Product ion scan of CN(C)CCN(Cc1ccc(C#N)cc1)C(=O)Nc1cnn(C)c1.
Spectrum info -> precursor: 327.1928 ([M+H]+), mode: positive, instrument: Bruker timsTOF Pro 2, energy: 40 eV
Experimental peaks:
strong (>30%): 72.082 [C4H10N+] 116.050 [C8H6N+] 159.092 [C10H11N2+]
medium (5-30%): 166.085 [C7H10N4O+] 282.136 [C15H16N5O+]
weak (<5%): 70.066 [C4H8N+] 89.039 [C7H5+] 130.066 [C9H8N+]
CCS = 188.5
